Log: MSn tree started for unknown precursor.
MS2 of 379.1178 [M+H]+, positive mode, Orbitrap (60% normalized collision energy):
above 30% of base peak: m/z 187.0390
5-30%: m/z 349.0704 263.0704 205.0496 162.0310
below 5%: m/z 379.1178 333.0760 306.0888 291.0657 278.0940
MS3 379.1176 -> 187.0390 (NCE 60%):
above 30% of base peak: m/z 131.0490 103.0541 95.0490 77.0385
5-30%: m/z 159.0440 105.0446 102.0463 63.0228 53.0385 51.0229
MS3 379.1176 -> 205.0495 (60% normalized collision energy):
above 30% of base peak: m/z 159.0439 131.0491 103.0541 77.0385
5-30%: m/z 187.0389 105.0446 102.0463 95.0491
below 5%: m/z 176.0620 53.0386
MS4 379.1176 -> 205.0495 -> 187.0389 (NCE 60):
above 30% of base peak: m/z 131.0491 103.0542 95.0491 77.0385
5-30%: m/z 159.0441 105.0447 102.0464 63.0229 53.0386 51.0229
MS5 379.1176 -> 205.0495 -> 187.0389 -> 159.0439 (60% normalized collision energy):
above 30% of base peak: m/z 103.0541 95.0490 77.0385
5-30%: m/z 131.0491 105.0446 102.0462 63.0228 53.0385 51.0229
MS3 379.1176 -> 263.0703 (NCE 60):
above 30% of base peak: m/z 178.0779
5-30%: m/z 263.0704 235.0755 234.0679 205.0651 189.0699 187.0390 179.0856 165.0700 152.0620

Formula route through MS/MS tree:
C22H19O6+ -(C11H12O3)-> C11H7O3+
C22H19O6+ -(C5H8O3)-> C17H11O3+
Provide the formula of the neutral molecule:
C22H18O6
Biosynthetic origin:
Shikimates and Phenylpropanoids; Isoflavonoids
What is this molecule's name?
Jamaicin
Structure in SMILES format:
COc1cc2c(cc1-c1coc3c4c(ccc3c1=O)OC(C)(C)C=C4)OCO2
Where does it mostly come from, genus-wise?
Millettia
